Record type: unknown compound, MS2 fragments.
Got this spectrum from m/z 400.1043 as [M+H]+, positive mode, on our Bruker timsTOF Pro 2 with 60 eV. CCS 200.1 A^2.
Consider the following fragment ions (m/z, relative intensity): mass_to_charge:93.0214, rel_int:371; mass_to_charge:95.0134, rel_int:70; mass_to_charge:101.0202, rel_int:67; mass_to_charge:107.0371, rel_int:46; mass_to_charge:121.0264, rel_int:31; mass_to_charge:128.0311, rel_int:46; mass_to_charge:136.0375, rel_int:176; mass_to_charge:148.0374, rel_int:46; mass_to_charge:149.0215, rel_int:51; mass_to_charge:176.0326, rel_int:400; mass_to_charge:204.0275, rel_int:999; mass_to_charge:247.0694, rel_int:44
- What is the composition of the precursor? C18H18ClF3N3O2+
- For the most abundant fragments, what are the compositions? 204.0275 C8H5F3NO2+, 176.0326 C7H5F3NO+, 148.0374 C6H5F3N+, 128.0311 C6H4F2N+
- Assignment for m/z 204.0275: C8H5F3NO2+
- Identify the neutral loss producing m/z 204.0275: C10H13ClN2
- Molecular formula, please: C18H17ClF3N3O2
- Which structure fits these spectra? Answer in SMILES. O=C(c1ccc(OCC(F)(F)F)nc1)N1CCNCC1c1cccc(Cl)c1
